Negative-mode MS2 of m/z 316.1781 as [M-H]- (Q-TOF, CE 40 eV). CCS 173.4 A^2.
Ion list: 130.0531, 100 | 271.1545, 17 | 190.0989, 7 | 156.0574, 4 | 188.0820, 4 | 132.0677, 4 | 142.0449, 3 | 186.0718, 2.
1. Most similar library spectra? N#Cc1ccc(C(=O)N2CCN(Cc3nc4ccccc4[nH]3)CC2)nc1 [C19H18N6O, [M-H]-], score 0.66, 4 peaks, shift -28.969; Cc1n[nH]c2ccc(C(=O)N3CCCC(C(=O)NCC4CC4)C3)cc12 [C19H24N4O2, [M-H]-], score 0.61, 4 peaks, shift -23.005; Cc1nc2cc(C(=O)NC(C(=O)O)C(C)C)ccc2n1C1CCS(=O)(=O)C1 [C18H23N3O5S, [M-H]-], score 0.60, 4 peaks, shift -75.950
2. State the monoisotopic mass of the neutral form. 317.1852
3. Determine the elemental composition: C16H23N5O2
4. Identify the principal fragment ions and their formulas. 156.0574 C9H6N3-
5. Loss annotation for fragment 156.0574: C7H16N2O2
6. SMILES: CN(CC(N)=O)CC1CN(Cc2ccc3cn[nH]c3c2)CCO1
